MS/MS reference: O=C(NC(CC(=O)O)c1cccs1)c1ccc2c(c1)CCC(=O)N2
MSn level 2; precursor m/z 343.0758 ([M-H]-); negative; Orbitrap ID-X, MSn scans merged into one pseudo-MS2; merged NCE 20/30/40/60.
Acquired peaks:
* 343.0756 -> 0.26 "C17H15N2O4S-"
* 283.0548 -> 0.03 "C15H11N2O2S-"
* 265.0982 -> 0.03
* 189.0668 -> 0.35 "C10H9N2O2-"
* 162.9829 -> 0.03
* 153.0014 -> 0.03 "C7H5O2S-"
* 146.0611 -> 0.12 "C9H8NO-"
* 144.0456 -> 0.04 "C9H6NO-"
* 109.0118 -> 0.31 "C6H5S-"
* 82.9961 -> 0.14 "C4H3S-"
* 41.9983 -> 1.00 "CNO-"
